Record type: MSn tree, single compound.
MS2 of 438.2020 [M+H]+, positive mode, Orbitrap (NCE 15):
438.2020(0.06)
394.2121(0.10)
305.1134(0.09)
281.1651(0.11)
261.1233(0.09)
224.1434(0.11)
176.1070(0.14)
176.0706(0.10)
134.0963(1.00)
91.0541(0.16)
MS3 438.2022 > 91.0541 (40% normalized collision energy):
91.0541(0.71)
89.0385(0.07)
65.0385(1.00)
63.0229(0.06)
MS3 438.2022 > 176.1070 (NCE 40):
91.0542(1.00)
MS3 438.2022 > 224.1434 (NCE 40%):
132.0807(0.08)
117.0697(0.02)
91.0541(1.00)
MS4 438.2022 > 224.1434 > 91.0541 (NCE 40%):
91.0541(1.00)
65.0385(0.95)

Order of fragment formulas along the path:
C24H28N3O5+ -(C17H21N3O5)-> C7H7+
C24H28N3O5+ -(C13H14N2O4)-> C11H14NO+
{"formula": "C24H27N3O5", "smiles": "O=C(NCC(=O)N1CCc2ccccc2C1)C1CC(O)CN1C(=O)OCc1ccccc1"}
